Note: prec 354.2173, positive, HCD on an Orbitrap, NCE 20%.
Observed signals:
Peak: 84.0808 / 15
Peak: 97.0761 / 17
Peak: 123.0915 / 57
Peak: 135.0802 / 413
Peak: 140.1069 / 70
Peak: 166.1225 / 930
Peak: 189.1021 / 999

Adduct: [M+H]+
Neutral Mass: 353.2103
Formula: C21H27N3O2
Groups: methoxy, urea, benzene ring, pyridine
Smiles: COc1ccc(C)cc1CN(C)C(=O)NCC1(c2ccccn2)CCC1
